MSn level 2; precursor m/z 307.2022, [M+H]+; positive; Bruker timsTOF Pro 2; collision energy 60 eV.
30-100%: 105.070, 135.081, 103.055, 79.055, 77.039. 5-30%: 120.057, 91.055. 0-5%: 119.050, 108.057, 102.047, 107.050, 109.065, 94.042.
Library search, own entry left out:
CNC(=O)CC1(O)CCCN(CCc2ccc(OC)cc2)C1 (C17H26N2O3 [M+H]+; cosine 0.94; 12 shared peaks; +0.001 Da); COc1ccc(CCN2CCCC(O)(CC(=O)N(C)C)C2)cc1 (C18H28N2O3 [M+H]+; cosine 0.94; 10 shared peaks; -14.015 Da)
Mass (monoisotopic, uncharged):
306.1943
Formula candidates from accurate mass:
C14H27FN2O4 (-1.8 ppm), C17H26N2O3 (+1.9 ppm), C15H25F3N2O (+9.9 ppm); 15 CHNOPSFCl formulas within 10 ppm
Suggest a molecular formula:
C17H26N2O3
Precursor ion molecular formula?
C17H27N2O3+
Annotated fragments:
135.081 C9H11O+; 105.070 C8H9+; 103.055 C8H7+
What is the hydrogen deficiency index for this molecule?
6
Please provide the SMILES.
COc1ccc(CCN2CCC(N(C)CC(=O)O)CC2)cc1
